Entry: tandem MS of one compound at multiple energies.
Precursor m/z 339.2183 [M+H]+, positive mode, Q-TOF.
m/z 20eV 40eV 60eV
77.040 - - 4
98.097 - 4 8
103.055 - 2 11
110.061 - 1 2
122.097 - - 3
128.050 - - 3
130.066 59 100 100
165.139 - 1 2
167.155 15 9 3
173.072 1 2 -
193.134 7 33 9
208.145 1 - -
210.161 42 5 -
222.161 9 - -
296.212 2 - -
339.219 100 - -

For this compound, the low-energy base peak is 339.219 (C20H27N4O+) and the high-energy base peak is 130.066 (C9H8N+).
FRAGMENTS: 210.161 C11H20N3O+, 193.134 C11H17N2O+, 167.155 C10H19N2+, 130.066 C9H8N+, 103.055 C8H7+
FORMULA: C20H26N4O
SMILES: O=C(NCc1cc2ccccc2[nH]1)N1CC2CN3CCCCC3C2C1
NAME: N-[(1H-indol-2-yl)methyl]-decahydro-1H-pyrrolo[3,4-a]indolizine-2-carboxamide
